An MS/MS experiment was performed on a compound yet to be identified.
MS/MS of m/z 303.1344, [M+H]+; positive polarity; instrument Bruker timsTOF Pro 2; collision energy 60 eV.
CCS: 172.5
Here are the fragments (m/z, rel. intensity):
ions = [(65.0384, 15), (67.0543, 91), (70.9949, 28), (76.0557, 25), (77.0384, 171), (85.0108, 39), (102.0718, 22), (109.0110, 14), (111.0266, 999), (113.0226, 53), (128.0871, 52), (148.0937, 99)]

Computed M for [M+H]+: 303.1344 - 1.0073 = 302.1271
Considering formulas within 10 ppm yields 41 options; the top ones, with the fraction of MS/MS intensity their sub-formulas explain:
C9H18N8O2S -0.7 ppm, 94%
C14H20F2N2OS +2.3 ppm, 100%
C14H23FN2S2 -5.1 ppm, 91%
C17H19FN2S +6.0 ppm, 91%
C7H17F3N8S +7.4 ppm, 88%
C14H20F2N2OS accounts for m/z 128.0871 as C7H11FN+, something the runner-up C9H18N8O2S cannot do.
Highest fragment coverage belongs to C14H20F2N2OS, which deviates by +2.3 ppm and has RDBE 5.
Fragment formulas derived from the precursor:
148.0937 C7H12F2N+, loss of C7H9NOS
128.0871 C7H11FN+, loss of C7H10FNOS
111.0266 C6H7S+, loss of C8H14F2N2O
85.0108 C4H5S+, loss of C10H16F2N2O
67.0543 C5H7+, loss of C9H14F2N2OS
Each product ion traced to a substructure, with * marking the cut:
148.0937 *CN1CCC(F)(F)C(C)C1
111.0266 *Cc1sccc1C
85.0108 *c1ccsc1*
Output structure Cc1ccsc1CNC(=O)CN1CCC(F)(F)C(C)C1, formula C14H20F2N2OS.
